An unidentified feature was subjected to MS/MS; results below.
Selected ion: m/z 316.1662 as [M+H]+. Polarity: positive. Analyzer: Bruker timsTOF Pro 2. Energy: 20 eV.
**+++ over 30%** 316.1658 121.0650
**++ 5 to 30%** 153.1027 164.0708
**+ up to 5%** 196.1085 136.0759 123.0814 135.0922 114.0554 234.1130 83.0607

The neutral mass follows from [M+H]+ as 316.1662 - 1.0073 = 315.1589 Da.
34 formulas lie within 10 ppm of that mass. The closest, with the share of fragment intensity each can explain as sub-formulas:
C14H22FN3O4 -1.6 ppm, 99%
C17H21N3O3 +2.0 ppm, 98%
C10H18FN9O2 +6.9 ppm, 99%
Coverage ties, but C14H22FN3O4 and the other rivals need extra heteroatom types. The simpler C17H21N3O3 is right (+2.0 ppm; RDBE 9).
Assign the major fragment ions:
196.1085 C9H14N3O2+, loss of C8H8O
164.0708 C9H10NO2+, loss of C8H12N2O
153.1027 C8H13N2O+, loss of C9H9NO2
121.0650 C8H9O+, loss of C9H13N3O2
These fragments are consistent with (2S,3S)-2-(1-methyl-1H-pyrazol-4-yl)-N-(4,5,6,7-tetrahydro-1-benzofuran-4-yl)oxolane-3-carboxamide, C17H21N3O3 (Cn1cc(C2OCCC2C(=O)NC2CCCc3occc32)cn1).
